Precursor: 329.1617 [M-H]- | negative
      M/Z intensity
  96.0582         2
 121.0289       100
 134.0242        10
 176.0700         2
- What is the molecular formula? C17H22N4O3
- Exercise: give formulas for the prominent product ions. 121.0289 C7H5O2-
- SMILES: COc1ccc2c(c1)OC(C)(C)CN(C(=O)Nc1cnn(C)c1)C2
- MS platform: Bruker timsTOF Pro 2
- Collision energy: 60 eV
- Collision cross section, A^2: 195.2
